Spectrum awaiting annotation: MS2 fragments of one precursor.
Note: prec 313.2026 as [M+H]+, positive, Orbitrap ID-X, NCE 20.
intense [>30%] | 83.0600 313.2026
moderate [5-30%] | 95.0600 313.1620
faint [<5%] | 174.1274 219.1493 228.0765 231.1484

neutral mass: 312.1950
precursor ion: C18H25N4O+
fragments: 95.0600 C5H7N2+, 83.0600 C4H7N2+
formula: C18H24N4O
groups: urea, benzene ring, pyrazole
name: 3-[(3-methyl-1H-pyrazol-4-yl)methyl]-1-(4-phenylcyclohexyl)urea
smiles: Cc1[nH]ncc1CNC(=O)NC1CCC(c2ccccc2)CC1
